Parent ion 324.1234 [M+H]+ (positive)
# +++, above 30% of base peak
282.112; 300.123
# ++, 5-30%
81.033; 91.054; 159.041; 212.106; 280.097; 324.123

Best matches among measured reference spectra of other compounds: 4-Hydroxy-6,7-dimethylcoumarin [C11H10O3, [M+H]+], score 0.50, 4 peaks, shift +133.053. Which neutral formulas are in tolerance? C19H17NO4 (+1.1 ppm), C16H18FNO5 (-2.4 ppm), C11H21N3O6S (+3.1 ppm); 21 CHNOPSFCl formulas within 5 ppm. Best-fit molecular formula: C19H17NO4. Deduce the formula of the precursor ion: C19H18NO4+. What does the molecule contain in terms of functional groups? benzene ring; pyridine. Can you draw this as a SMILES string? c1(=O)cc(O)c2c(=O)n(-c3ccccc3)c3c(c2o1)CCCCC3. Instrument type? Orbitrap ID-X. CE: 60% (normalized).
